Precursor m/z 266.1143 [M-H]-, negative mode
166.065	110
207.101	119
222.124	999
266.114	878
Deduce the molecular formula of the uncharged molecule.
C12H17N3O4
Label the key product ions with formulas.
222.124 C11H16N3O2-
Deduced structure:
O=C(c1cc(OC)n(C)n1)N1CCCC(C(=O)O)C1
Instrument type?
Bruker timsTOF Pro 2
Collision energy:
20 eV
CCS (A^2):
173.1
